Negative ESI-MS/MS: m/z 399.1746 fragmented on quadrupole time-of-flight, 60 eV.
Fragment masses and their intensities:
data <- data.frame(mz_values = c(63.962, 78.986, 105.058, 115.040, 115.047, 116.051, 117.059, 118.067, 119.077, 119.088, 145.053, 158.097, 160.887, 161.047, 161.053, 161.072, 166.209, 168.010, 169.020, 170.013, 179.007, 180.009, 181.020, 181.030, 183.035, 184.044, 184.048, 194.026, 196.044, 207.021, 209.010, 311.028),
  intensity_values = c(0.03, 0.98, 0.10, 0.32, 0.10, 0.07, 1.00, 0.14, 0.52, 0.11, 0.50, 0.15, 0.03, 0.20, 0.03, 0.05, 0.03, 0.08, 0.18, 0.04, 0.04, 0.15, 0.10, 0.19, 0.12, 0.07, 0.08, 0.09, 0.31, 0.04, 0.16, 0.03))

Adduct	[M-H]-
Neutral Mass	400.1821
Precursor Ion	C22H27N2O3S-
Fragments	196.044 C9H10NO2S-; 183.035 C8H9NO2S-; 169.020 C7H7NO2S-; 158.097 C11H12N-; 145.053 C9H7NO-; 118.067 C8H8N-; 117.059 C8H7N-; 78.986 CH3O2S-
Formula	C22H28N2O3S
Rdbe	10
Groups	amide, aniline nitrogen, benzene ring
Smiles	Cc1ccc(S(C)(=O)=O)cc1NCC(=O)NC(C)c1ccc2c(c1)CCCC2
